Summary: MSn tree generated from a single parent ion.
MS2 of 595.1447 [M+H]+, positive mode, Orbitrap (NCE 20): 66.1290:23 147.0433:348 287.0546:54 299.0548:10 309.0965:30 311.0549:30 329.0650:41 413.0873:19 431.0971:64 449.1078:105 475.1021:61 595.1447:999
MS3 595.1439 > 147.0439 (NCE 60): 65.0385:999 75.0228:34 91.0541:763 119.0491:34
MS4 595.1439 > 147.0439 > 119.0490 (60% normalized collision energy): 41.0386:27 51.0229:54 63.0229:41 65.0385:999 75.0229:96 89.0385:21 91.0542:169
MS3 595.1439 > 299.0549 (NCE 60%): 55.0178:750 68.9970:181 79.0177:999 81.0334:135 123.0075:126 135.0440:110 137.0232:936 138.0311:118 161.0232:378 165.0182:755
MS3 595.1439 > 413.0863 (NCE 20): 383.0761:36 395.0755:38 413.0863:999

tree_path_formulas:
C30H27O13+ -(C21H20O11)-> C9H7O2+ -(CO)-> C8H7O+
C30H27O13+ -(C14H16O7)-> C16H11O6+
C30H27O13+ -(C9H10O4)-> C21H17O9+
1. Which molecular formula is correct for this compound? C30H26O13
2. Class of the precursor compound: Flavonoids
3. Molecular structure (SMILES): O=C(C=Cc1ccc(O)cc1)OC1C(c2c(O)cc(O)c3c(=O)cc(-c4ccc(O)c(O)c4)oc23)OC(CO)C(O)C1O
4. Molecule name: Orientin-2''-O-p-trans-coumarate
